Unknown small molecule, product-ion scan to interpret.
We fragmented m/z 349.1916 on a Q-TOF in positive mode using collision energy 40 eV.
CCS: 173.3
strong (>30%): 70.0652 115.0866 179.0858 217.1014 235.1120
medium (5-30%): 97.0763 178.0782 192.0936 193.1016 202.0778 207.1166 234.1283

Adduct [M+H]+ -> M = 349.1916 - 1.0073 = 348.1843 Da
Tolerance 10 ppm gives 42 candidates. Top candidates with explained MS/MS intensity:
C13H26FN6O2P +1.2 ppm, 97%
C22H24N2O2 +1.6 ppm, 100%
C12H22F2N8O2 +2.7 ppm, 95%
C15H21FN8O +6.0 ppm, 100%
Coverage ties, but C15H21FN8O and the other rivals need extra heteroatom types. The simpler C22H24N2O2 is right (+1.6 ppm; RDBE 12).
Main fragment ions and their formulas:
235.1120 C17H15O+, loss of C5H10N2O
234.1283 C17H16N+, loss of C5H9NO2
217.1014 C17H13+, loss of C5H12N2O2
207.1166 C16H15+, loss of C6H10N2O2
193.1016 C15H13+, loss of C7H12N2O2
179.0858 C14H11+, loss of C8H14N2O2
115.0866 C5H11N2O+, loss of C17H14O
97.0763 C5H9N2+, loss of C17H16O2
70.0652 C4H8N+, loss of C18H17NO2
Possible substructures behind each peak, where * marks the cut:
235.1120 *C(=O)CCCc1ccc2c(c1)-c1ccccc1C2
207.1166 *CCCc1ccc2c(c1)-c1ccccc1C2
193.1016 *CCc1ccc2c(c1)-c1ccccc1C2
179.0858 *Cc1ccc2c(c1)-c1ccccc1C2
Our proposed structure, O=C(CCCc1ccc2c(c1)-c1ccccc1C2)NC1CCCNC1=O, matches the formula C22H24N2O2.
